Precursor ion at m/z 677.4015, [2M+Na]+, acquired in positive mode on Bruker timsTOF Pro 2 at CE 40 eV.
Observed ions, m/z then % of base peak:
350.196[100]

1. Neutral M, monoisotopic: 327.2059
2. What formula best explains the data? C18H25N5O
3. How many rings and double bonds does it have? 9
